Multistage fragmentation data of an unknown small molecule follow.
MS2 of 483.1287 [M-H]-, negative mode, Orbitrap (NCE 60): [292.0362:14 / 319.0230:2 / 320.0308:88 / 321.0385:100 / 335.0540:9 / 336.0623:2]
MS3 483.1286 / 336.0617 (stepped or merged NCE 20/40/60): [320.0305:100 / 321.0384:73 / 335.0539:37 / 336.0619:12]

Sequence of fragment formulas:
C25H23O10-, minus C6H11O4 gives C19H12O6-
1. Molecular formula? C25H24O10
2. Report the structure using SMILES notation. c1cc(-c2cc(OC)c3c(oc4cc(O)c(OC5OC(CO)C(O)C5O)cc43)c2OC)ccc1O
